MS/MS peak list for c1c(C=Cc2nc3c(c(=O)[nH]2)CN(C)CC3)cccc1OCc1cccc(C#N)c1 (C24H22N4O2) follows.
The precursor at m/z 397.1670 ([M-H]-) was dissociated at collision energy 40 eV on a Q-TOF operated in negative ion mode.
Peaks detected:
238.074,2  239.082,3
264.077,2  266.094,100
280.111,7  281.118,47
CCS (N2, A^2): 216.8
